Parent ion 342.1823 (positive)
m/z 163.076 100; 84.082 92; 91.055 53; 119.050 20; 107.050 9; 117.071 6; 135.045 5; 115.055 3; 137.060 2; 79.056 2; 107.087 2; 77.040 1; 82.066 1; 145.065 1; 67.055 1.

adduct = [M+H]+
candidate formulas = C19H23N3O3 (+3.2 ppm), C14H29FNO5P (-5.0 ppm), C14H24ClN7O (+5.7 ppm); 40 CHNOPSFCl formulas within 10 ppm
formula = C19H23N3O3
diagnostic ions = 91.055 = benzyl/tropylium, 84.082 = tetrahydropyridinium (piperidine type)
groups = amide, benzene ring, piperidine, imidazole
smiles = CC(C(=O)N1CCCC(n2ccnc2)C1)c1ccc2c(c1)OCCO2
instrument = Bruker timsTOF Pro 2
collision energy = 60 eV
ccs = 181.7
